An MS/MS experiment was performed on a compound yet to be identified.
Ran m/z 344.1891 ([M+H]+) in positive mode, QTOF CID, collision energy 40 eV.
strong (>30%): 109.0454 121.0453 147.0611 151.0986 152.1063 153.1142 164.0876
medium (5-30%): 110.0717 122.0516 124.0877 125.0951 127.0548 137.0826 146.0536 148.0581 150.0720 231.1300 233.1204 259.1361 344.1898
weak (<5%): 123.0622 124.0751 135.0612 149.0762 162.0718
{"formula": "C18H22FN5O", "smiles": "CCc1nnc2n1CCN(C(C(=O)NC1CC1)c1ccc(F)cc1)C2"}
